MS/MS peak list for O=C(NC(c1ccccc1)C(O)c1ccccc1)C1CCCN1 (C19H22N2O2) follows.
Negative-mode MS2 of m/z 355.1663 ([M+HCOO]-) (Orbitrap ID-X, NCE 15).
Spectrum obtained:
BEGIN PEAKS
mz 44.998 intens 100
mz 120.046 intens 5
mz 201.104 intens 10 C12H13N2O-
mz 203.119 intens 57 C12H15N2O-
mz 217.099 intens 10 C12H13N2O2-
mz 309.161 intens 50 C19H21N2O2-
END PEAKS
